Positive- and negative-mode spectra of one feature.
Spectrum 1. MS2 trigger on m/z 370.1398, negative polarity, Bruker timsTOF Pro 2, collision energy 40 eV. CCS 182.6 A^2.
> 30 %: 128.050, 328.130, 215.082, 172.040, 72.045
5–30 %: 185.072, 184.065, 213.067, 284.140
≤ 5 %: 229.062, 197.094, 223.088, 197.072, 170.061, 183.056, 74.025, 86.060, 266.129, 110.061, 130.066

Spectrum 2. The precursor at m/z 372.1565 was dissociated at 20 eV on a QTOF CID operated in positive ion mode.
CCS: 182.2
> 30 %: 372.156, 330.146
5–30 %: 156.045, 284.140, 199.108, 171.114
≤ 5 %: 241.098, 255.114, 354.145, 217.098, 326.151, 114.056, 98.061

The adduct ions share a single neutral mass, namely 371.1471 from 370.1398 as [M-H]-; 371.1492 from 372.1565 as [M+H]+.
1. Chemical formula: C19H21N3O5
2. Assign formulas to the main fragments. from the [M+H]+ precursor, 330.146 C17H20N3O4+, 284.140 C16H18N3O2+, 199.108 C9H15N2O3+, 171.114 C8H15N2O2+, 156.045 C10H6NO+
3. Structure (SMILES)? CC(=O)N(CC(=O)O)CC1CN(C(=O)c2ccc3ncccc3c2)CCO1
